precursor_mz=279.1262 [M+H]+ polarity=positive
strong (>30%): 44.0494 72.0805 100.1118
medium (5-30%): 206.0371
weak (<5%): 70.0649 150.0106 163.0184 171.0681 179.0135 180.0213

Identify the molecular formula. C15H19ClN2O
Ion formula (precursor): C15H20ClN2O+
For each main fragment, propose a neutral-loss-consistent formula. 100.1118 C6H14N+; 72.0805 C4H10N+; 44.0494 C2H6N+
Molecular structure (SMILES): CCN(CC)CCOc1ccc(Cl)c2cccnc12
Which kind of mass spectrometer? Orbitrap ID-X
Which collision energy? NCE 60
